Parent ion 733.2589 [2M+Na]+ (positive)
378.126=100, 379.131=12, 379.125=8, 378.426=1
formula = C19H21N3O2S
instrument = Bruker timsTOF Pro 2
collision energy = 20 eV
ccs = 266.9
